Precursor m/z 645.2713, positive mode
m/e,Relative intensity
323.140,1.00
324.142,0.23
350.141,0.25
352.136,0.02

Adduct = [2M+H]+
Formula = C19H18N2O3
Precursor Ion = C38H37N4O6+
Instrument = Bruker timsTOF Pro 2
Collision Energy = 20 eV
Ccs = 244.1
